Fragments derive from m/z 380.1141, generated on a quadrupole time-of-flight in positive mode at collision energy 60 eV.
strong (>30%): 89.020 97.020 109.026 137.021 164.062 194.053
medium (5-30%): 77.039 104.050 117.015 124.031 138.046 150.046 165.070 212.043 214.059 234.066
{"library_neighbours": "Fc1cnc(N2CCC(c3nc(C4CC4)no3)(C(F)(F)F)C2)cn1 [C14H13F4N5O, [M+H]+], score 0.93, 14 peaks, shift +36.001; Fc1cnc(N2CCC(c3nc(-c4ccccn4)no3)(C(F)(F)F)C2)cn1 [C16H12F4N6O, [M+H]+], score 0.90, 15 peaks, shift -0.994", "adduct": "[M+H]+", "neutral_mass": "379.1056", "formula": "C17H13F4N5O", "fragments": "164.062 C8H7FN3+; 150.046 C7H5FN3+; 109.026 C4H4F3+; 97.020 C4H2FN2+; 89.020 C4H3F2+", "diagnostic_ions": "77.039 = phenyl", "groups": "benzene ring, pyrrolidine, trifluoromethyl, aryl fluoride", "smiles": "c1ccccc1-c1noc(C2(C(F)(F)F)CCN(c3cnc(F)cn3)C2)n1"}
